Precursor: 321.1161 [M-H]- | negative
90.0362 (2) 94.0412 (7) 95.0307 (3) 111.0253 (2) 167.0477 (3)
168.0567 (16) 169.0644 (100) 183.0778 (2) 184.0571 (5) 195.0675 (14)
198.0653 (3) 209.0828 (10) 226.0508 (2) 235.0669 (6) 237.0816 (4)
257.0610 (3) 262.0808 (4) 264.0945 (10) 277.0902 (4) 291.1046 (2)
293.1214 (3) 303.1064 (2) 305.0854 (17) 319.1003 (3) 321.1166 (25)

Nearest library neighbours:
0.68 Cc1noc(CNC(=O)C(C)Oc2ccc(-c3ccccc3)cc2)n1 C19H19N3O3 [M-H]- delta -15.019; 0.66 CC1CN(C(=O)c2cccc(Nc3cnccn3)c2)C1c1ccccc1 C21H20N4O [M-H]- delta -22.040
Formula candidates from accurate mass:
C20H19ClN2 (-0.9 ppm), C18H15FN4O (+1.2 ppm), C11H21F3O7 (-1.7 ppm), C13H15F5N4 (+5.2 ppm), C12H19F5O4 (+9.4 ppm); 52 CHNOPSFCl formulas within 10 ppm
Molecular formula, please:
C18H15FN4O
Ion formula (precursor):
C18H14FN4O-
Q: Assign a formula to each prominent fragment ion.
305.0854 C17H10FN4O-, 209.0828 C12H9N4-, 195.0675 C11H7N4-, 168.0567 C10H6N3-, 94.0412 C4H4N3-
Which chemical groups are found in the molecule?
amide, aniline nitrogen, benzene ring, aryl fluoride
SMILES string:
c1cnc(Nc2cccc(C(=O)N(C)c3ccc(F)cc3)c2)cn1
Instrument:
Bruker timsTOF Pro 2
Which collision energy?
40 eV
CCS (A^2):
174.0
